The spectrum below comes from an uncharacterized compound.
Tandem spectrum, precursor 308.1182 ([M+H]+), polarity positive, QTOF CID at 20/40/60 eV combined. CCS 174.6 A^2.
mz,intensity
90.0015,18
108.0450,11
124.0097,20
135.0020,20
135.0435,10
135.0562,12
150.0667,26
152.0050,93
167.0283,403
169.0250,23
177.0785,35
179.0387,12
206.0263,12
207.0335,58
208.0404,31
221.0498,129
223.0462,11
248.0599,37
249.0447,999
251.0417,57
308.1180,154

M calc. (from [M+H]+): 308.1182 - 1.0073 = 307.1109 Da
Filtering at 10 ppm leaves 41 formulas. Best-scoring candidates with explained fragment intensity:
C13H17N5O2S +2.0 ppm, 95%
C11H22N3O3PS -3.3 ppm, 90%
C11H19FN3O4P +3.9 ppm, 90%
C8H18ClN9S +4.8 ppm, 91%
m/z 90.0015 unexplained by C8H18ClN9S; explained by C13H17N5O2S as C2H4NOS+.
Fragment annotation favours C13H17N5O2S, with a +2.0 ppm error and RDBE of 8.
Assigned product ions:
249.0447 C10H9N4O2S+, loss of C3H9N
248.0599 C10H10N5OS+, loss of C3H8O
221.0498 C9H9N4OS+, loss of C4H9NO
207.0335 C8H7N4OS+, loss of C5H11NO
177.0785 C8H9N4O+, loss of C5H9NOS
The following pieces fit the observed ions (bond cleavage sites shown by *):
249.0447 *C(=O)CSc1nncn1-c1ccc(OC)nc1
221.0498 *CSc1nncn1-c1ccc(OC)nc1
207.0335 *Sc1nncn1-c1ccc(OC)nc1
177.0785 *c1nncn1-c1ccc(OC)nc1
What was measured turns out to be COc1ccc(-n2cnnc2SCC(=O)NC(C)C)cn1, i.e. C13H17N5O2S.
